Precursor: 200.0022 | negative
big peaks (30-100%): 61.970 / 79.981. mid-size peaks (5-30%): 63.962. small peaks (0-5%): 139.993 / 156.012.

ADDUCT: [M-H]-
NEUTRAL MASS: 201.0096
FORMULA: C7H7NO4S
FRAGMENTS: 79.981 H2NO2S-, 63.962 O2S-, 61.970 NOS-
CLASS: Benzene and substituted derivatives / Benzenesulfonamides
GROUPS: carboxylic acid; sulfonamide; benzene ring
NAME: 4-Sulfamoylbenzoic acid
SMILES: NS(=O)(=O)c1ccc(C(=O)O)cc1
INSTRUMENT: Orbitrap ID-X
COLLISION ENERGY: NCE 60%
